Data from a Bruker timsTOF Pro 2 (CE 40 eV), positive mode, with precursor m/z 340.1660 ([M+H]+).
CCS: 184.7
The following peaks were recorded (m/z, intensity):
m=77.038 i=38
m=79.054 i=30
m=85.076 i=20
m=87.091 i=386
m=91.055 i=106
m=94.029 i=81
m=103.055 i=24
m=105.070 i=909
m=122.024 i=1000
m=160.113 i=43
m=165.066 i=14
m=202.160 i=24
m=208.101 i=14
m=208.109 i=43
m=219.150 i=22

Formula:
C19H21N3O3
State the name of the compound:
5-{4-[2-(2-methylphenyl)acetyl]piperazine-1-carbonyl}-1,2-dihydropyridin-2-one
Structure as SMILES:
Cc1ccccc1CC(=O)N1CCN(C(=O)c2ccc(=O)[nH]c2)CC1
